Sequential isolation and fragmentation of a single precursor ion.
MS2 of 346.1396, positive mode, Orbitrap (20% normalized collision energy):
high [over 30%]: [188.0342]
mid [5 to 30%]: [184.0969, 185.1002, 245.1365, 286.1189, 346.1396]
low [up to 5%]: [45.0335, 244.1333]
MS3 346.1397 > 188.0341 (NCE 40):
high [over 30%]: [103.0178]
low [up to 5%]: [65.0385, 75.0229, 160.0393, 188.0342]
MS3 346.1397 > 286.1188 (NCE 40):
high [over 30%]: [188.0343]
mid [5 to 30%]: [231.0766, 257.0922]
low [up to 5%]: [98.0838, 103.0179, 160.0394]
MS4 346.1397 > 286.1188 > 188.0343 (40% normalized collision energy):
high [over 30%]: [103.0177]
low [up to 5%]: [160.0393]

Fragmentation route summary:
C17H20N3O5+ -(C7H14N2O2)-> C10H6NO3+
C17H20N3O5+ -(C2H4O2)-> C15H16N3O3+ -(C5H10N2)-> C10H6NO3+
By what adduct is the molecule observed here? [M+H]+. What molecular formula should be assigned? C17H19N3O5. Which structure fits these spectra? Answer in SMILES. COCC(=O)N1CCN(C(=O)c2ccc3c(c2)C(=O)N(C)C3=O)CC1.
